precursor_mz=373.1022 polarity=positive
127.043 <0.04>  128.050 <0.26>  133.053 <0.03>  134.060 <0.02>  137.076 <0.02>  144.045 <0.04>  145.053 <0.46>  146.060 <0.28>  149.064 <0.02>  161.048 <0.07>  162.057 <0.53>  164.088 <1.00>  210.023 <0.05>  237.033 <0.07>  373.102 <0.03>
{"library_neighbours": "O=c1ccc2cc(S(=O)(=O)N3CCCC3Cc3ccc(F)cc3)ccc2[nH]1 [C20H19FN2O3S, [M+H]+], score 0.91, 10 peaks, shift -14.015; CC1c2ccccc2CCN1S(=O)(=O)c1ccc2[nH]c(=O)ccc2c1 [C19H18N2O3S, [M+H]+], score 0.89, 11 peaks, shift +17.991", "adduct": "[M+H]+", "formula": "C19H17FN2O3S", "smiles": "Cc1cc(F)cc2c1CN(S(=O)(=O)c1ccc3[nH]c(=O)ccc3c1)CC2", "instrument": "Bruker timsTOF Pro 2", "collision_energy": "40 eV", "ccs": "181.1"}
